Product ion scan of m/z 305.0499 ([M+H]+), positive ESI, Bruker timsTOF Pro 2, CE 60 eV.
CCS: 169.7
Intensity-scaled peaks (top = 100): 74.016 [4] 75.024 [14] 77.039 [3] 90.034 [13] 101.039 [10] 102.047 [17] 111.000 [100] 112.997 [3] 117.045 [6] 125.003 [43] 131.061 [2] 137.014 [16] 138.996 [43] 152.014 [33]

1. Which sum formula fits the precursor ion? C15H11ClFN2O2+
2. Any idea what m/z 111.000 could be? C6H4Cl+
3. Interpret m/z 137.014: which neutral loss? C6H10ClFO2
4. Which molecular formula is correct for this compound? C15H10ClFN2O2
5. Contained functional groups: benzene ring, aryl fluoride, aryl chloride
6. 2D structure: Fc1ccccc1OCc1nnc(-c2cccc(Cl)c2)o1
7. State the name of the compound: 2-(3-chlorophenyl)-5-[(2-fluorophenoxy)methyl]-1,3,4-oxadiazole
